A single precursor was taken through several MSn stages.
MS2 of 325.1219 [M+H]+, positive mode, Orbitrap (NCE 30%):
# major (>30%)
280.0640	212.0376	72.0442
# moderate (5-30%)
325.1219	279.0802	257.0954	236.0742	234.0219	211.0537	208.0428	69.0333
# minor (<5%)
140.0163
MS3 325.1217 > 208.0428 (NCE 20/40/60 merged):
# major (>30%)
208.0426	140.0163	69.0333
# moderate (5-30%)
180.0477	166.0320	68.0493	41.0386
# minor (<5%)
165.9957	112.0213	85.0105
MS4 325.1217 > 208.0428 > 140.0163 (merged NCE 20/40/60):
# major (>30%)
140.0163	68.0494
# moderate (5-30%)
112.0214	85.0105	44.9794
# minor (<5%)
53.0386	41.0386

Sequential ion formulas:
C15H21N2O4S+ -(C5H11NO2)-> C10H10NO2S+
formula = C15H20N2O4S
smiles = CCOC(=O)c1c(NC(=O)C2CC2)sc(C(=O)N(C)C)c1C
